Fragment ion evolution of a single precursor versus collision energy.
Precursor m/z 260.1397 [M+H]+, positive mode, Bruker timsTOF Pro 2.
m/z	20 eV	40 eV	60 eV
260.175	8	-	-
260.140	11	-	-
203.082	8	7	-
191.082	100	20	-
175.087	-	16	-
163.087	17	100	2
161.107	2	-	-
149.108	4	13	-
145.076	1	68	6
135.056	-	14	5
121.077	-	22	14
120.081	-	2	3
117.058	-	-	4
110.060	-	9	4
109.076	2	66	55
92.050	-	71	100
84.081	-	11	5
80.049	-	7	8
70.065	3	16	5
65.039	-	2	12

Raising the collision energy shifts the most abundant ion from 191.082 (C10H11N2O2+) to 92.050 (C6H6N+).
1. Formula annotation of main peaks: 191.082 C10H11N2O2+, 175.087 C10H11N2O+, 163.087 C9H11N2O+, 149.108 C9H13N2+, 145.076 C9H9N2+, 135.056 C7H7N2O+, 121.077 C7H9N2+, 109.076 C6H9N2+
2. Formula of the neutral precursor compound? C14H17N3O2
3. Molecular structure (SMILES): Cc1cccc(NC(=O)C2CC(=O)N(C3CC3)C2)n1
